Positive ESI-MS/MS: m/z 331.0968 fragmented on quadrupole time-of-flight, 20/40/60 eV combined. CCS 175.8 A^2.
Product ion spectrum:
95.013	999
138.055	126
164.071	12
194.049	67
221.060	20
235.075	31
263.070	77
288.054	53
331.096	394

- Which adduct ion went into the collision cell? [M+H]+
- Predicted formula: C16H15ClN4O2
- Propose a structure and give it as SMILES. Cc1c(Cl)cnc(N2CCN(C(=O)c3ccco3)CC2)c1C#N
